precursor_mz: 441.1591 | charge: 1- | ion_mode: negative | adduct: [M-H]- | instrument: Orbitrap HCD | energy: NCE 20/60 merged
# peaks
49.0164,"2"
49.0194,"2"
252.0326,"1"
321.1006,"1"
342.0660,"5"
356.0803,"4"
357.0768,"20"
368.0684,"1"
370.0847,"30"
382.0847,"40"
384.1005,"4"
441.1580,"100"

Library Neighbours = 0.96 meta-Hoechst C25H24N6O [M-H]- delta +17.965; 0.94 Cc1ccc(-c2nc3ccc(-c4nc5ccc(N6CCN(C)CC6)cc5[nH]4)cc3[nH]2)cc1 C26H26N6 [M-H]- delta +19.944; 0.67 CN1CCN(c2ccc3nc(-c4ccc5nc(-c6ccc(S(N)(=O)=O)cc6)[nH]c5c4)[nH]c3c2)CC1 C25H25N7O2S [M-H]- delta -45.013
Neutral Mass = 442.1673
Candidate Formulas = C19H24F2N4O6 (0.0 ppm), C23H27FN4S2 (+0.6 ppm), C25H23ClN6 (-2.0 ppm), C16H31ClN4O6S (+2.5 ppm), C10H23F5N10O2S (+3.9 ppm); 108 CHNOPSFCl formulas within 5 ppm
Formula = C25H23ClN6
Precursor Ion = C25H22ClN6-
Fragments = 384.1005 C22H15ClN5-, 382.0847 C22H13ClN5-, 370.0847 C21H13ClN5-, 357.0768 C20H12ClN5-
Smiles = CN1CCN(c2ccc3nc(-c4ccc5nc(-c6ccc(Cl)cc6)[nH]c5c4)[nH]c3c2)CC1
